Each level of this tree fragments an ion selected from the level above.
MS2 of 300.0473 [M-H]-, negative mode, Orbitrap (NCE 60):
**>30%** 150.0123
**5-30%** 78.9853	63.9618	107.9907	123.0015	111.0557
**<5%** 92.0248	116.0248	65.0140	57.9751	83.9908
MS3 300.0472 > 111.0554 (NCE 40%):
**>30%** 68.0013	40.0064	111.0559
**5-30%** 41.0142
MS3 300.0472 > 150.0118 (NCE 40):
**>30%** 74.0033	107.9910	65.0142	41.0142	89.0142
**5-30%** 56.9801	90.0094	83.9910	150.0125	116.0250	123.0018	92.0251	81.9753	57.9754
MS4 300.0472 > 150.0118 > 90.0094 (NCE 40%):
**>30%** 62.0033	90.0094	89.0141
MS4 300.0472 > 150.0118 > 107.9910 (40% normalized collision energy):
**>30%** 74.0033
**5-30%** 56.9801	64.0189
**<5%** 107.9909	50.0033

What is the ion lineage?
C11H14N3O3S2- -(C6H7NO2S2)-> C5H7N2O-
Q: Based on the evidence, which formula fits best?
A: C11H15N3O3S2
Q: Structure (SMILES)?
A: Cc1sc(-c2nnc(C(C)C)o2)cc1NS(C)(=O)=O
Q: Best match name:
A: N-{2-METHYL-5-[5-(PROPAN-2-YL)-1,3,4-OXADIAZOL-2-YL]THIOPHEN-3-YL}METHANESULFONAMIDE
